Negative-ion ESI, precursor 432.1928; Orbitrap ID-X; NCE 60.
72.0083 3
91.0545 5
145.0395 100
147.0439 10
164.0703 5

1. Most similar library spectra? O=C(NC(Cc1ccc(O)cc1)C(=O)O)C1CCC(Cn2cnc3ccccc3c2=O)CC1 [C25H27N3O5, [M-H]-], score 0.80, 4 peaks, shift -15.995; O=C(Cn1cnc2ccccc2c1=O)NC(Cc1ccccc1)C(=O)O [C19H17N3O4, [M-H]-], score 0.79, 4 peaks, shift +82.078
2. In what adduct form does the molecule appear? [M-H]-
3. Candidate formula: C25H27N3O4
4. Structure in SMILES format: O=C(NC(Cc1ccccc1)C(=O)O)C1CCC(Cn2cnc3ccccc3c2=O)CC1
5. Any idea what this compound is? N-()trans-4-)(4-oxoquinazolin-3(4H)-yl)methyl(cyclohexylcarbonyl)-L-phenylalanine
